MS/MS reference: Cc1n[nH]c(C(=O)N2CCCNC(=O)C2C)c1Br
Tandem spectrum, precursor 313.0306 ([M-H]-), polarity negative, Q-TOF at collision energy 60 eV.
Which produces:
78.919	100	Br-
117.929	4
121.028	3	C7H5O2-
149.023	6
158.956	5	C4H4BrN2-
160.013	2
161.035	5	C8H5N2O2-
176.047	8	C8H6N3O2-
CCS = 161.3
